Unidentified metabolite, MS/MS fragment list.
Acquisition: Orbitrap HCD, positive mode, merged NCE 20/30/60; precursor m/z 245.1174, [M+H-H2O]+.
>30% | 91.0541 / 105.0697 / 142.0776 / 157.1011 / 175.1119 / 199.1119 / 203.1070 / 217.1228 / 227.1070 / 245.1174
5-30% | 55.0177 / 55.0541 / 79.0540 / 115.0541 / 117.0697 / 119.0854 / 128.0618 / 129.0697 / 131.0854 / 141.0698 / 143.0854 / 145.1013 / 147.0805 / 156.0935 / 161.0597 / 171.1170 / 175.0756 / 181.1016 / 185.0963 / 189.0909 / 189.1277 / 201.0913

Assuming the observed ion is [M+H-H2O]+, M is 245.1174 + 17.0033 = 262.1207 Da.
Mass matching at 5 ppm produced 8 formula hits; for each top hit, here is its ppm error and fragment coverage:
C15H18O4 +0.7 ppm, 100%
C12H19FO5 -3.7 ppm, 49%
C9H19N4O3P +4.6 ppm, 73%
C9H19N4O3P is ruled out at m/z 199.1119, a fragment that C15H18O4 explains as C14H15O+.
Fragment-based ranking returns C15H18O4; error = +0.7 ppm, RDBE = 7.
Assigned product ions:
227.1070 C15H15O2+, loss of water (H2O)
217.1228 C14H17O2+, loss of carbon monoxide (CO)
199.1119 C14H15O+, loss of formic acid (or H2O + CO) (CH2O2)
157.1011 C12H13+, loss of C3H4O3
91.0541 C7H7+, loss of C8H10O3
Biosynthetic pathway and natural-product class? Terpenoids; Sesquiterpenoids
It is Psilostachyin B, C15H18O4; SMILES string C1(=O)CCC2=C(C)CCC3C(=C)C(=O)OC3C2(C)O1.
Exact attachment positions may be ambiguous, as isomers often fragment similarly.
